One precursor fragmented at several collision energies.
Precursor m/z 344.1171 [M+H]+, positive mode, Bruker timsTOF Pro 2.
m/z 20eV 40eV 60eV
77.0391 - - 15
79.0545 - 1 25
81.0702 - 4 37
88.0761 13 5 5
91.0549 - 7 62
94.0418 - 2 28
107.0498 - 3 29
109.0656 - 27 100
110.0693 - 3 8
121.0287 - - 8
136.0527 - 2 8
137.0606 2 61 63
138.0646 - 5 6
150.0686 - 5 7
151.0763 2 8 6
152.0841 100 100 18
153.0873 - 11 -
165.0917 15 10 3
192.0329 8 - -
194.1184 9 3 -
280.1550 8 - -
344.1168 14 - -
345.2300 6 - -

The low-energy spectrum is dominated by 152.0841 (C9H12O2+), the high-energy spectrum by 109.0656 (C7H9O+).
Formula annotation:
C15H21NO6S
Identify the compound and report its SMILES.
COc1cc(C)c(S(=O)(=O)CC(=O)N2CCOCC2)cc1OC
